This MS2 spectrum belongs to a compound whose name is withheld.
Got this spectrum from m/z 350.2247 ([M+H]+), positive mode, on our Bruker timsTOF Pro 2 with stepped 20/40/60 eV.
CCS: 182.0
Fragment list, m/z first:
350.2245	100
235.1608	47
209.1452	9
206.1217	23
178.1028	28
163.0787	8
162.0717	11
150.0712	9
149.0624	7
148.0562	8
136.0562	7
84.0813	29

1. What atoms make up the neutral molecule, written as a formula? C19H28FN3O2
2. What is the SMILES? CCN1CCN(c2ccc(F)cc2C(C)NC(=O)C2CCCO2)CC1
